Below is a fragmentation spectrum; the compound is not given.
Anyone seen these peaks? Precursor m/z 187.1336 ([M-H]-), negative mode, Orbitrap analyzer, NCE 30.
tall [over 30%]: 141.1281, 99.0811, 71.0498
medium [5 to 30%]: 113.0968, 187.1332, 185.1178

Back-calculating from [M-H]-, 187.1336 + 1.0073 yields a neutral mass of 188.1409 Da.
Within 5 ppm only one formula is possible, C10H20O3, with an error of -2.0 ppm and RDBE 1.
Explained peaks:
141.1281 C9H17O-, loss of formic acid (or H2O + CO) (CH2O2)
113.0968 C7H13O-, loss of C3H6O2 (methyl acetate or propionic acid)
99.0811 C6H11O-, loss of C4H8O2
71.0498 C4H7O-, loss of C6H12O2
These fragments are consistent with 5-hydroxydecanoic acid, C10H20O3 (CCCCCC(O)CCCC(=O)O).
